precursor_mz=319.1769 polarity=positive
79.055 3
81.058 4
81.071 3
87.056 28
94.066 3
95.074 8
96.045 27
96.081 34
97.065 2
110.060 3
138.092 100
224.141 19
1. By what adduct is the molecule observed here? [M+H]+
2. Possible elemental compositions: C9H22N10OS (-0.8 ppm), C16H22N4O3 (+1.4 ppm), C14H27N2O4P (-3.8 ppm), C11H22F4N4O2 (+5.5 ppm), C9H19FN10O2 (+6.2 ppm); 24 CHNOPSFCl formulas within 10 ppm
3. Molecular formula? C16H22N4O3
4. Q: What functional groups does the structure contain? urea, pyridine
5. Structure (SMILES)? Cc1noc(C)c1CC(C)NC(=O)NCCOc1cccnc1
6. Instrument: Bruker timsTOF Pro 2
7. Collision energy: 40 eV
8. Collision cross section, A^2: 166.4
